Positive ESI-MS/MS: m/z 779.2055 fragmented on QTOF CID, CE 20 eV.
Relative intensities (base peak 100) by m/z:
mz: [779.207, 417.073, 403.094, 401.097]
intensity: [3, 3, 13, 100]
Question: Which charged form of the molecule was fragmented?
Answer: [2M+Na]+
Question: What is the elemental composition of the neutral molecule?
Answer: C18H22N2O3S2
